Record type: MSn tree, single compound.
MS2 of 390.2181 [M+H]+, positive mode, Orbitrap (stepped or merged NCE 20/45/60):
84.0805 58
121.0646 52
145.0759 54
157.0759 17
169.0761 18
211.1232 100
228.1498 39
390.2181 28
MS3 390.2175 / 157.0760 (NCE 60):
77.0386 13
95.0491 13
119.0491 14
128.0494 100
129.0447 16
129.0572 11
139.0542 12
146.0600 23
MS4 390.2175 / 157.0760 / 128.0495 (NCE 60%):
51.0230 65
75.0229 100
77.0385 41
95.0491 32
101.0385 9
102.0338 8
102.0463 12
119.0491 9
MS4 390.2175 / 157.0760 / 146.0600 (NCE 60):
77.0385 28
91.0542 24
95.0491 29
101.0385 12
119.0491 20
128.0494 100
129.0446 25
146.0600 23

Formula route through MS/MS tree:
C24H28N3O2+, minus C14H19NO2 gives C10H9N2+, minus CH3N gives C9H6N+
{"formula": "C24H27N3O2", "name": "R-IMPP", "smiles": "c1cc(OC)ccc1CCC(=O)N(c1nccc2ccccc12)C1CCCNC1"}
